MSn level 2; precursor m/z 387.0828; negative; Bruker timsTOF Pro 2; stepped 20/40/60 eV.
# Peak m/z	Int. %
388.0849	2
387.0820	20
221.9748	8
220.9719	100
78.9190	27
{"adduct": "[M-H]-", "formula": "C18H21BrN4O", "smiles": "COCCn1nc(C)c(CNc2ccnc3cc(Br)ccc23)c1C"}
